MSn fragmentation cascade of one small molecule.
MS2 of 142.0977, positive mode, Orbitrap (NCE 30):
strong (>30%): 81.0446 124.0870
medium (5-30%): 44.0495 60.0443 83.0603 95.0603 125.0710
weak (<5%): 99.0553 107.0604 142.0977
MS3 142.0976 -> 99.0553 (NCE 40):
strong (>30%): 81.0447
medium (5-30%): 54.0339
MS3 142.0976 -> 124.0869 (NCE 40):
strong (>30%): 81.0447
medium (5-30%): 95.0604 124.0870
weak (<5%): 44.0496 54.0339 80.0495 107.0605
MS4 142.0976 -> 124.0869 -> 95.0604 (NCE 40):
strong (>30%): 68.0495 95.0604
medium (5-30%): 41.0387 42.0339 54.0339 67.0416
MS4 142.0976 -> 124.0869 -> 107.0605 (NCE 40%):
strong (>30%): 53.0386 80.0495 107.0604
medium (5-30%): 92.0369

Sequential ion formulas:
C6H12N3O+ -(C2H5N)-> C4H7N2O+
C6H12N3O+ -(H2O)-> C6H10N3+ -(CH3N)-> C5H7N2+
C6H12N3O+ -(H2O)-> C6H10N3+ -(H3N)-> C6H7N2+
Adduct: [M+H]+
Formula: C6H11N3O
Class: Organic nitrogen compounds > Organonitrogen compounds > Amines
Smiles: NC(CO)Cc1cnc[nH]1
Name: L-histidinol
Main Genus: Phaseolus
